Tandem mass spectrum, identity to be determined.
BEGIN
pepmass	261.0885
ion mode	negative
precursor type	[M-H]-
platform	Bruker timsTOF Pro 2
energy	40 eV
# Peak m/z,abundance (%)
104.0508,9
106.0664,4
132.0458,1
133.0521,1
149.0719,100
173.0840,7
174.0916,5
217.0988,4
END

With [M-H]- as the ion type, we get M = 261.0885 + 1.0073 = 262.0958.
Neutral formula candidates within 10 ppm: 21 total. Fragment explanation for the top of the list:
C13H14N2O4 +1.6 ppm, 100%
C11H16F2N2OS +2.4 ppm, 97%
C10H15FN2O5 -2.8 ppm, 99%
C7H15N6O3P +5.5 ppm, 100%
C11H11FN6O -7.9 ppm, 97%
Fragment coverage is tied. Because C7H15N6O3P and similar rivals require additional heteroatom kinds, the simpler C13H14N2O4 is chosen (+1.6 ppm; RDBE 8).
Peak-by-peak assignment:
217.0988 C12H13N2O2-, loss of carbon dioxide (CO2)
174.0916 C11H12NO-, loss of C2HNO3
149.0719 C8H9N2O-, loss of C5H4O3
106.0664 C7H8N-, loss of C6H5NO4
104.0508 C7H6N-, loss of C6H7NO4
Match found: C13H14N2O4 / NC(=O)Cc1ccc(NC(=O)C2(C(=O)O)CC2)cc1
